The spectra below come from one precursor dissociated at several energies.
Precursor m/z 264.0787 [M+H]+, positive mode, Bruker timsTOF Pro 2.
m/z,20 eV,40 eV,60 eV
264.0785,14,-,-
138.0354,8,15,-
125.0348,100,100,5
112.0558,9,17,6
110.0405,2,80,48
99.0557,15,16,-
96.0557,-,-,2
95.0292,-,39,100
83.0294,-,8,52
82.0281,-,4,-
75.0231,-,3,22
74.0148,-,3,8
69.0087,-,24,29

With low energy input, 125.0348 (C5H5N2O2+) is the prominent product ion; with high energy input, 95.0292 (C6H4F+) is.
Assign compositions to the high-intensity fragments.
138.0354 C7H5FNO+, 125.0348 C5H5N2O2+, 112.0558 C6H7FN+, 110.0405 C6H5FN+, 99.0557 C4H7N2O+, 95.0292 C6H4F+, 75.0231 C6H3+, 69.0087 C2HN2O+
What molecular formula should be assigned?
C12H10FN3O3
Predicted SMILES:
Cc1conc1NC(=O)C(=O)Nc1cccc(F)c1
